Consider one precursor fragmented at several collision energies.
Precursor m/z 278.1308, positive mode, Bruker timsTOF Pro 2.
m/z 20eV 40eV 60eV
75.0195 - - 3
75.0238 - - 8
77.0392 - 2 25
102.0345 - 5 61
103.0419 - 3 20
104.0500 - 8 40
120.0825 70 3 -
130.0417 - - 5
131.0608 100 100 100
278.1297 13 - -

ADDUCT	[M+H]+
FORMULA	C14H16FN3O2
SMILES	N#Cc1ccc(NCC(=O)N2CC(OCCF)C2)cc1
